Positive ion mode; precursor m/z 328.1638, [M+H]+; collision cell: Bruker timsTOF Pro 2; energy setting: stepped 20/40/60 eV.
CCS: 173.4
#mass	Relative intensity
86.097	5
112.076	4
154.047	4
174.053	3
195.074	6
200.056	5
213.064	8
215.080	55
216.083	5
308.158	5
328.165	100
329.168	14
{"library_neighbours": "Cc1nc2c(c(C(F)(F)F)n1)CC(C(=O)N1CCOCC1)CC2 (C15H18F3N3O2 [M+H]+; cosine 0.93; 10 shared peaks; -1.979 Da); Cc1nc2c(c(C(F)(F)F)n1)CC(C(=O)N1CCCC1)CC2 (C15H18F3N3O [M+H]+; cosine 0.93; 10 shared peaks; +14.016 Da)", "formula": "C16H20F3N3O", "smiles": "Cc1nc2c(c(C(F)(F)F)n1)CC(C(=O)N1CCCCC1)CC2"}
